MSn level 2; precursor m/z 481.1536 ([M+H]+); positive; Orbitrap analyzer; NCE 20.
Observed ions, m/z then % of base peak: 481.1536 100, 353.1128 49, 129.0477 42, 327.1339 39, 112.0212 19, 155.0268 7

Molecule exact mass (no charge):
480.1467
Formula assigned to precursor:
C24H25N4O5S+
Peak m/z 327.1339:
C18H19N2O4+
From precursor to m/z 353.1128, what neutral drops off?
C5H8N2S
Formula:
C24H24N4O5S
Is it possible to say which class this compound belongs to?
Organooxygen compounds / Ethers
Give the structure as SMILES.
COc1cc(Oc2ccnc3cc(OC)c(OC)cc23)ccc1NC(=O)NC(C)c1nccs1
